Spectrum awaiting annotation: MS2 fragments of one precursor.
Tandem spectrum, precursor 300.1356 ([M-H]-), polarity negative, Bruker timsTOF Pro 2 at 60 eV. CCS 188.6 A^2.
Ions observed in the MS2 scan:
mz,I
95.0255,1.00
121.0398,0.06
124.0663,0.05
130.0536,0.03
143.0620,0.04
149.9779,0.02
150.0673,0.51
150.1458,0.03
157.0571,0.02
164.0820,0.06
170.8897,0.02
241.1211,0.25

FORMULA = C16H19N3O3
SMILES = O=C(O)c1ccc(CN2CCCC(c3nc(C)no3)C2)cc1
